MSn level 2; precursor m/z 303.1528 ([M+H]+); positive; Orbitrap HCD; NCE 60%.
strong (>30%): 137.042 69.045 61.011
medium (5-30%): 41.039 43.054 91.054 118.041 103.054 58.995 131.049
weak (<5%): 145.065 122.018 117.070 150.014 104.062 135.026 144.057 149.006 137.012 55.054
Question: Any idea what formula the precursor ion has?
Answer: C17H23N2OS+
Question: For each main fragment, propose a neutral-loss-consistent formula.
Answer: 137.042 C8H9S+, 91.054 C7H7+, 69.045 C3H5N2+, 43.054 C3H7+, 41.039 C3H5+
Question: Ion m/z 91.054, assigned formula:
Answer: C7H7+
Question: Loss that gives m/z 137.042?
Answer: C9H14N2O
Question: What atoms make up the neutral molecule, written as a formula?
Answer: C17H22N2OS
Question: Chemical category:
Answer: Benzenoids > Phenol ethers
Question: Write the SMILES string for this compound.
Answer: CCCCCOc1ccccc1C(=CSC)n1ccnc1
Question: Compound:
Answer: Neticonazole
